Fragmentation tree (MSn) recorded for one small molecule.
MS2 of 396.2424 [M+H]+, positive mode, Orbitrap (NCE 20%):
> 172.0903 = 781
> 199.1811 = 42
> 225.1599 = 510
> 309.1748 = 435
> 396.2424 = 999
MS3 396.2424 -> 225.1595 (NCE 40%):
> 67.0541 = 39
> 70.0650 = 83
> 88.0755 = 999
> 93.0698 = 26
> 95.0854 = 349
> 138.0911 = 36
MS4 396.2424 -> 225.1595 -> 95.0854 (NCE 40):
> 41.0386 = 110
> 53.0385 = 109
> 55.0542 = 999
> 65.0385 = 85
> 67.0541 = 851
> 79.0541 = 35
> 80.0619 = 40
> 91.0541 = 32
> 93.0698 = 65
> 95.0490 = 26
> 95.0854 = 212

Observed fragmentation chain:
C19H34N5O2S+ -(C7H13N3S)-> C12H21N2O2+ -(C5H10N2O2)-> C7H11+
{"formula": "C19H33N5O2S", "smiles": "O=C(NCc1nnc(C(C)(C)C)s1)NCC1(N2CCOCC2)CCCCC1"}
